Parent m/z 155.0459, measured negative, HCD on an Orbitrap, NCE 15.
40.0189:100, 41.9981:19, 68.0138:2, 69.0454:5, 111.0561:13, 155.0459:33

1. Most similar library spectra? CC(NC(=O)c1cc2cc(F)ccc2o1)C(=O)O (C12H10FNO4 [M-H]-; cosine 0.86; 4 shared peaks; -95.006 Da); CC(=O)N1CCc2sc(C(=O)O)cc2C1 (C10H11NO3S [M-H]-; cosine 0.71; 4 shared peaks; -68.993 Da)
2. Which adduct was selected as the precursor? [M-H]-
3. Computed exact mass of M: 156.0535
4. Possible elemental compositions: C4H10F2N2S (-0.6 ppm), C6H8N2O3 (-2.0 ppm)
5. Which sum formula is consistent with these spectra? C6H8N2O3
6. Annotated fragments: 111.0561 C5H7N2O-; 69.0454 C3H5N2-; 41.9981 CNO-
7. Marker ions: 41.9981 = cyanate
8. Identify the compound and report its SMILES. C(=O)(O)c1cc(=O)n(CC)[nH]1
